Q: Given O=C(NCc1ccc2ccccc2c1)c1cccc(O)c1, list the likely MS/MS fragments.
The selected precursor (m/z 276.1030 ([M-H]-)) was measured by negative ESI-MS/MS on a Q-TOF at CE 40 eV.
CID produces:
- ABUNDANT (> 30 %): 93.036 [C6H5O-] 92.027 [C6H4O-]
- LESS ABUNDANT (5–30 %): 127.055 [C10H7-] 118.030 [C7H4NO-]
- LOW ABUNDANCE (≤ 5 %): 276.101 [C18H14NO2-]
Ion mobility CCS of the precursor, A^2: 177.3
